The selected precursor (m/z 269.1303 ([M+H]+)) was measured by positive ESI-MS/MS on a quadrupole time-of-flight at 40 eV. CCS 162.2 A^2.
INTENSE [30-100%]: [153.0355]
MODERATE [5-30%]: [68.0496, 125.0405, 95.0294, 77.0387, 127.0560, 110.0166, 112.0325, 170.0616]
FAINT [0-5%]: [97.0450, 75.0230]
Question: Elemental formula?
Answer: C13H17FN2O3
Question: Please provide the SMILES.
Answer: COc1cccc(C(=O)NC2CNCC2OC)c1F
